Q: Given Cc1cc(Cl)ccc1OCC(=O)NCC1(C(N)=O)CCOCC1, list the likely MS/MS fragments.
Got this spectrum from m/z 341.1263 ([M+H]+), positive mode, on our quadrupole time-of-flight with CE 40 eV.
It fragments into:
(69.071,3); (77.040,5); (79.055,15); (80.051,3); (81.058,3); (82.066,13); (84.082,9); (94.065,7); (96.058,5); (96.082,16);
(97.065,100); (108.082,10); (110.058,3); (125.016,20); (125.084,4); (127.032,9); (137.085,6); (155.026,88); (238.101,9); (266.096,7)
Ion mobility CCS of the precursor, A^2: 263.6
